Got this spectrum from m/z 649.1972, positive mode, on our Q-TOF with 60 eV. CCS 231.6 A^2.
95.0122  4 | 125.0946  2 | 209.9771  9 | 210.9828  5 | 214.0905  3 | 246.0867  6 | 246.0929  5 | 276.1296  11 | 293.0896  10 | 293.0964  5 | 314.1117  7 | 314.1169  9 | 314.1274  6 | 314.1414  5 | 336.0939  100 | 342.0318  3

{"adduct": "[2M+Na]+", "formula": "C14H14F3N3O2", "groups": "amide, piperidine, furan, pyrazole, trifluoromethyl", "smiles": "O=C(c1ccco1)N1CCCC(c2cc(C(F)(F)F)[nH]n2)C1", "name": "1-(furan-2-carbonyl)-3-[5-(trifluoromethyl)-1H-pyrazol-3-yl]piperidine"}
